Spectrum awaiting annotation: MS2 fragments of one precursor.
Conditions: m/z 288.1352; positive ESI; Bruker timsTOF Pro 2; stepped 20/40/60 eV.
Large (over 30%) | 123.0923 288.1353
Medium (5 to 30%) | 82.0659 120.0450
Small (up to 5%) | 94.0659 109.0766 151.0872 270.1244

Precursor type [M+H]+; M(neutral) = 288.1352 - 1.0073 = 287.1279 Da.
The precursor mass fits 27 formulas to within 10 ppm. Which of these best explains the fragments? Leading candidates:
C15H17N3O3 +3.2 ppm, 100%
C10H18ClN7O +6.2 ppm, 100%
C9H18N7O2P +6.8 ppm, 100%
Candidate C15H17N3O3 preferred (+3.2 ppm, RDBE 9); candidates such as C10H18ClN7O achieve the same coverage only with more heteroatom kinds.
Fragments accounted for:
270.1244 C15H16N3O2+, loss of water (H2O)
123.0923 C7H11N2+, loss of C8H7NO3
120.0450 C7H6NO+, loss of C8H12N2O2
The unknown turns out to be 4-[2-(1,3,5-trimethyl-1H-pyrazol-4-yl)acetamido]benzoic acid; its formula is C15H17N3O3 and its SMILES is C(=O)(O)c1ccc(NC(=O)Cc2c(C)nn(C)c2C)cc1.
